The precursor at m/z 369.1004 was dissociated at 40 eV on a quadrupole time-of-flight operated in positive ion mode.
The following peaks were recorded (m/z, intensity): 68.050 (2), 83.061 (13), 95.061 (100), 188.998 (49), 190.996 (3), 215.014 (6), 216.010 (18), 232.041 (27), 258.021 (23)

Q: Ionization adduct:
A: [M+H]+
Q: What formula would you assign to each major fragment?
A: 258.021 C10H10Cl2N3O+, 232.041 C9H12Cl2N3+, 216.010 C8H8Cl2N3+, 188.998 C7H7Cl2N2+, 95.061 C5H7N2+
Q: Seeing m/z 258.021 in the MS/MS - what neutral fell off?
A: C5H9N3
Q: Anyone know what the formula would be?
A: C15H18Cl2N6O
Q: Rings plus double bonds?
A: 9
Q: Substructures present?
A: urea; pyridine; piperazine; pyrazole; aryl chloride
Q: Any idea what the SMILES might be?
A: Cc1n[nH]cc1CNC(=O)N1CCN(c2ncc(Cl)cc2Cl)CC1
